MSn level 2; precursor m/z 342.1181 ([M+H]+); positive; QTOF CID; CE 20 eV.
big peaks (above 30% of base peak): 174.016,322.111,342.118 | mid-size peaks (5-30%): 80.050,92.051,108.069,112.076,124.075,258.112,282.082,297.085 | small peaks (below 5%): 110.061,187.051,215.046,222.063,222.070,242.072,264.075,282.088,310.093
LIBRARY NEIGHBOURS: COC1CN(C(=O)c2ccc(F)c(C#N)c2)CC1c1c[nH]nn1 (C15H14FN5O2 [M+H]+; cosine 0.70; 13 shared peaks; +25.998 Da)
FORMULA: C14H14F3N5O2
PRECURSOR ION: C14H15F3N5O2+
FRAGMENTS: 322.111 C14H14F2N5O2+; 174.016 C7H3F3NO+; 112.076 C6H10NO+
NEUTRAL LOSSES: FH (hydrogen fluoride) to 322.111
SMILES: COC1CN(C(=O)c2ccncc2C(F)(F)F)CC1c1c[nH]nn1
